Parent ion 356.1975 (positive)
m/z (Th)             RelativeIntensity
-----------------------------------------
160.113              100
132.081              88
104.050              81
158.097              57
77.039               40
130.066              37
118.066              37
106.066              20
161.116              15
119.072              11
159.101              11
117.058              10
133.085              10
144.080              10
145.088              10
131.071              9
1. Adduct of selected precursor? [M+H]+
2. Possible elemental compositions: C13H31ClN5O2P (-0.5 ppm), C20H25N3O3 (+1.8 ppm), C16H29F3NO2P (+4.0 ppm), C14H30ClN3O5 (+8.0 ppm), C16H21N9O (+9.3 ppm); 45 CHNOPSFCl formulas within 10 ppm
3. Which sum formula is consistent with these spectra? C20H25N3O3
4. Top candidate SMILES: O=C(NC1CCCN(c2ccccc2)C1)c1coc(C2CCOCC2)n1
5. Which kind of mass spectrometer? Bruker timsTOF Pro 2
6. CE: 60 eV
7. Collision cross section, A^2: 193.8
